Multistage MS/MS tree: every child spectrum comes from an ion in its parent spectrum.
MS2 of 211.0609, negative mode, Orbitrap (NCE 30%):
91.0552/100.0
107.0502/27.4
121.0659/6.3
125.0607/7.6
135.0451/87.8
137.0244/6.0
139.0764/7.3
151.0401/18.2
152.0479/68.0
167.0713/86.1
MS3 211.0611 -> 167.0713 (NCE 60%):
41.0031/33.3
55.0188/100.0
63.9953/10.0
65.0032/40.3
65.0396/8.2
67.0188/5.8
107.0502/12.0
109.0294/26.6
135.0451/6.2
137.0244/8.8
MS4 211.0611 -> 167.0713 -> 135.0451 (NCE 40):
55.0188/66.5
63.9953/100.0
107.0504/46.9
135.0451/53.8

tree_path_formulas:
C10H11O5- -(CO2)-> C9H11O3- -(CH4O)-> C8H7O2-
Adduct	[M-H]-
Formula	C10H12O5
Class	Pyranones and derivatives
Smiles	COc1cc(C(C)CC(=O)O)oc(=O)c1
